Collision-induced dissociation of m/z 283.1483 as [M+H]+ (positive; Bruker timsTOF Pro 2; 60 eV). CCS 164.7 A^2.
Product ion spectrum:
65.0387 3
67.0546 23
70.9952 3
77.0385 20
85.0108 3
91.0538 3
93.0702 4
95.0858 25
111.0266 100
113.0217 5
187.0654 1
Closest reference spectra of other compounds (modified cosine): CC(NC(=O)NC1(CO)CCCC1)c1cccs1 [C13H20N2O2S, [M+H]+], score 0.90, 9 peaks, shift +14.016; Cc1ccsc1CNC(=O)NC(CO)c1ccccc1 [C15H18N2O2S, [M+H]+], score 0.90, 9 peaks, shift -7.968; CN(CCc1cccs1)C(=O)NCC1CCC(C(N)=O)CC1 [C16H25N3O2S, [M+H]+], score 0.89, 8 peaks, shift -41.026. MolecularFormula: C14H22N2O2S. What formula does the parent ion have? C14H23N2O2S+. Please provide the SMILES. c1csc(CNC(=O)NC2CCCCC2CO)c1C.
